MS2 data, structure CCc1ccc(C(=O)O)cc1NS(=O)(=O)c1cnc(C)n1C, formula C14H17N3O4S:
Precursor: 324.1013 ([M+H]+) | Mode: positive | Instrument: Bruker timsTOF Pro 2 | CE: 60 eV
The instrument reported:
(77.0390 5) C6H5+
(81.0450 68) C4H5N2+
(91.0548 9) C7H7+
(95.0607 100) C5H7N2+
(96.0685 73) C5H8N2+
(103.0547 3) C8H7+
(104.0500 5) C7H6N+
(117.0568 6)
(118.0654 11) C8H8N+
(119.0729 9) C8H9N+
(120.0802 8) C8H10N+
(122.0608 17) C7H8NO+
(150.0555 60) C8H8NO2+
